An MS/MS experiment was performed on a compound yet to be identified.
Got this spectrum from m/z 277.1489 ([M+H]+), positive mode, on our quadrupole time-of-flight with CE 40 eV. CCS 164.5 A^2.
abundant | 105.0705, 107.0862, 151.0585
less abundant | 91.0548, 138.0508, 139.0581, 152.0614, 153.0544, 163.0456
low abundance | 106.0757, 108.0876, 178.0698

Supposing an [M+H]+ ion, M works out to 277.1489 - 1.0073 = 276.1416 Da.
With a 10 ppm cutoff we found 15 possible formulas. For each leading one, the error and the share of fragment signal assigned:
C11H21FN4OS -1.4 ppm, 86%
C14H20N4S +2.7 ppm, 93%
C11H18F2N4O2 +6.7 ppm, 93%
C6H19ClF2N8 +9.8 ppm, 79%
Result: C14H20N4S (+2.7 ppm, RDBE 7). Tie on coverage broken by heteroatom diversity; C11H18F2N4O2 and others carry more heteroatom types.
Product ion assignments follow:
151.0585 C9H11S+, loss of C5H10N4
139.0581 C8H11S+, loss of C6H10N4
138.0508 C8H10S+, loss of C6H11N4
107.0862 C8H11+, loss of C6H10N4S
105.0705 C8H9+, loss of C6H12N4S
91.0548 C7H7+, loss of C7H14N4S
The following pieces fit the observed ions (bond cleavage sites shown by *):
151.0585 *CSc1ccc(C)c(C)c1
139.0581 *Sc1ccc(C)c(C)c1
138.0508 *Sc1ccc(C)c(C)c1
107.0862 *c1ccc(C)c(C)c1
Solution: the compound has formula C14H20N4S and SMILES CCCCn1nnnc1CSc1ccc(C)c(C)c1.
